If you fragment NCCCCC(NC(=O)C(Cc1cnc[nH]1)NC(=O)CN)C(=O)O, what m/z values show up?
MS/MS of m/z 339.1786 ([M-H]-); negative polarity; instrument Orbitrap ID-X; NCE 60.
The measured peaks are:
67.030 133 C3H3N2-
73.040 250 C2H5N2O-
93.045 999 C5H5N2-
113.035 218 C4H5N2O2-
145.098 509 C6H13N2O2-
158.129 240 C7H16N3O-
221.140 208 C11H17N4O-
